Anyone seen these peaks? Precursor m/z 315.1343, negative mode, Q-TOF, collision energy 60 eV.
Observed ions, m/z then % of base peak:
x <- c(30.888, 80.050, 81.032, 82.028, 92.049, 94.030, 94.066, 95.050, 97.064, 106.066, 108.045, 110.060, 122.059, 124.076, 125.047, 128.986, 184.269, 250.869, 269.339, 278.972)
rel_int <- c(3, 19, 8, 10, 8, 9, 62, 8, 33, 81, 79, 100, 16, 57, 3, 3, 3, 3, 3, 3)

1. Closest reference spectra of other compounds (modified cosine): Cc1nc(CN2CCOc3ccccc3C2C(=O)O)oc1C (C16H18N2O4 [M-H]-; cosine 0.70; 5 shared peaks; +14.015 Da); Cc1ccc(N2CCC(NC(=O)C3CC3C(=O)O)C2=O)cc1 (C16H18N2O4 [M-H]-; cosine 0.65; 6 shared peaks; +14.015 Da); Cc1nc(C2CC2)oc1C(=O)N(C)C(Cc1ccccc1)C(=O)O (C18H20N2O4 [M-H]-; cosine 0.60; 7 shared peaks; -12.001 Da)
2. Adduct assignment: [M-H]-
3. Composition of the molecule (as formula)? C17H20N2O4
4. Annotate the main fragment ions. 110.060 C6H8NO-, 108.045 C6H6NO-, 106.066 C7H8N-
5. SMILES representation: CC(C)c1cnc(CN2CCOc3ccccc3C2C(=O)O)o1
